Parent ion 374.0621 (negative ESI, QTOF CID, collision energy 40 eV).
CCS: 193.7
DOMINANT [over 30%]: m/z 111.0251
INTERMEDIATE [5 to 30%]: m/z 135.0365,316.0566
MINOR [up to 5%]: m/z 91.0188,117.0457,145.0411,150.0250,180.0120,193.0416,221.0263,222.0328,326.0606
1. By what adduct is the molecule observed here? [M-H]-
2. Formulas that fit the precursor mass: C17H14FN3O4S (+1.3 ppm), C12H17N5O5S2 (+6.0 ppm), C13H24ClFNO2PS2 (+9.4 ppm); 147 CHNOPSFCl formulas within 10 ppm
3. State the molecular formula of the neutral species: C17H14FN3O4S
4. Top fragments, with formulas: 316.0566 C15H11FN3O2S-, 111.0251 C6H4FO-, 91.0188 C6H3O-
5. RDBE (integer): 12
6. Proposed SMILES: Cc1oc(C(N)=O)cc1-c1csc(NC(=O)COc2ccccc2F)n1
7. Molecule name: 4-{2-[2-(2-fluorophenoxy)acetamido]-1,3-thiazol-4-yl}-5-methylfuran-2-carboxamide
